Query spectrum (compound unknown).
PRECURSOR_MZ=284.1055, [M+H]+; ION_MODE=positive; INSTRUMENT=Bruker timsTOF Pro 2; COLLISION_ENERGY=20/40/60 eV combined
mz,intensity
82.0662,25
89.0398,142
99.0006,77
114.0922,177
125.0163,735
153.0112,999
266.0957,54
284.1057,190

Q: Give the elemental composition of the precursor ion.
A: C14H19ClNO3+
Q: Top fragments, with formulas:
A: 153.0112 C8H6ClO+; 125.0163 C7H6Cl+; 114.0922 C6H12NO+
Q: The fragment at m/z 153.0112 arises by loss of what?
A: C6H13NO2
Q: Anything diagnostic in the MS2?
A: 125.0163 = chlorobenzyl
Q: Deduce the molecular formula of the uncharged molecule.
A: C14H18ClNO3
Q: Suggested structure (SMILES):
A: COC1CC(CO)N(C(=O)c2cccc(Cl)c2C)C1
